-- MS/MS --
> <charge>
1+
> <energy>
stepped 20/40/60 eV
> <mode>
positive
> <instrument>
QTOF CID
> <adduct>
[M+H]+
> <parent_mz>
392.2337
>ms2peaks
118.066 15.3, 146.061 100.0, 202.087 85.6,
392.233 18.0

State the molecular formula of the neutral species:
C24H29N3O2
Which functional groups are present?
amide, tertiary amine, benzene ring, piperazine
Substance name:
1-{5-[4-(2-phenylethyl)piperazine-1-carbonyl]-2,3-dihydro-1H-indol-1-yl}propan-1-one
Molecular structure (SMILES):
CCC(=O)N1CCc2cc(C(=O)N3CCN(CCc4ccccc4)CC3)ccc21
